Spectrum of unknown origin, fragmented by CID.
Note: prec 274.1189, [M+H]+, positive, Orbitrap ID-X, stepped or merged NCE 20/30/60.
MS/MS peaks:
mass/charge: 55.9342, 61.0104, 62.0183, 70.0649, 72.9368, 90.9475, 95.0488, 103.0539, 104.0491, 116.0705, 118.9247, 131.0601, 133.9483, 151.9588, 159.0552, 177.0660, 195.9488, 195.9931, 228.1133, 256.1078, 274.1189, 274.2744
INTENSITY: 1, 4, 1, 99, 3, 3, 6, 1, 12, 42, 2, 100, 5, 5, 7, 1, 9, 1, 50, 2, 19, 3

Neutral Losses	CH2O2 (formic acid (or H2O + CO)) to 228.1133
Formula	C14H15N3O3
Smiles	O=C(O)C1CCCN1C(=O)Cc1[nH]nc2ccccc12
